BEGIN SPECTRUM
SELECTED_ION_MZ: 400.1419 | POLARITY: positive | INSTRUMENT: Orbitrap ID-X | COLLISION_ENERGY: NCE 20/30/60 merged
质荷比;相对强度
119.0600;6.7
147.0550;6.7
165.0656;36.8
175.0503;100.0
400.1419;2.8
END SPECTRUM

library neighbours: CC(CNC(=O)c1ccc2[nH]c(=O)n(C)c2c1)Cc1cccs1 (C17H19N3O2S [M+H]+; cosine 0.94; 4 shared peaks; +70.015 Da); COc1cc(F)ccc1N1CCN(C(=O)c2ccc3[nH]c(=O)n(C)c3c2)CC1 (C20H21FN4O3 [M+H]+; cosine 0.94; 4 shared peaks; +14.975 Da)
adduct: [M+H]+
formula: C21H22ClN3O3
fragments: 175.0503 C9H7N2O2+; 147.0550 C8H7N2O+; 119.0600 C7H7N2+
rdbe: 12
smiles: Cn1c(=O)[nH]c2ccc(C(=O)NCC3(c4ccccc4Cl)CCOCC3)cc21
